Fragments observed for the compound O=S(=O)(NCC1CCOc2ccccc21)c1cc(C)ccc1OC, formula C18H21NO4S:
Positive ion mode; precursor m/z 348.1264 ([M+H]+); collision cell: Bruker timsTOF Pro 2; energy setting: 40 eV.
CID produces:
133.067 100
83.049 91
147.087 69
197.131 65
91.055 20 [C7H7+]
179.083 18
205.093 12
213.092 12
194.098 10
201.124 3
Collision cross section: 186.7
